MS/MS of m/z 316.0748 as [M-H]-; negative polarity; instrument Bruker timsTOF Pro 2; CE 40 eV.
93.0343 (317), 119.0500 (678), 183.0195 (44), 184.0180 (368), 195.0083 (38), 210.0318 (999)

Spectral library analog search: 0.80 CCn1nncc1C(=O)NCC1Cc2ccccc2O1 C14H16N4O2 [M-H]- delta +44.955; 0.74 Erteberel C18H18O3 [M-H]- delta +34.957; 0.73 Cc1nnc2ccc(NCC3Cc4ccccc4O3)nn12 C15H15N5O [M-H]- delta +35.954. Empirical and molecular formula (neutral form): C17H16ClNO3. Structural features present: amide; methoxy; benzene ring; aryl chloride. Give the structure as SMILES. COc1cc(Cl)cc(C(=O)NCC2Cc3ccccc3O2)c1.
